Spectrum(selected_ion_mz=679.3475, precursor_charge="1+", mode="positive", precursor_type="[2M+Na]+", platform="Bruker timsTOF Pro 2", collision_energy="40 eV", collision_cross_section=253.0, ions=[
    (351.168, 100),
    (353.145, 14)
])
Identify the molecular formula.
C19H24N2O3
Parent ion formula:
C38H48N4NaO6+
Q: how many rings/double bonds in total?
9
